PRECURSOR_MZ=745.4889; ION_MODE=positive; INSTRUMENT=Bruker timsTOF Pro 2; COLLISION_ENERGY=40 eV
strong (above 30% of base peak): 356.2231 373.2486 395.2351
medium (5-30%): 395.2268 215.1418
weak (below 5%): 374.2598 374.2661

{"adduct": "[2M+H]+", "formula": "C22H32N2O3", "fragments": "373.2486 C22H33N2O3+; 356.2231 C22H30NO3+; 215.1418 C15H19O+", "smiles": "CC1(C)CCC(C)(C)c2cc(C(=O)NCC3(C(N)=O)CCOCC3)ccc21", "name": "4-{[(5,5,8,8-tetramethyl-5,6,7,8-tetrahydronaphthalen-2-yl)formamido]methyl}oxane-4-carboxamide"}
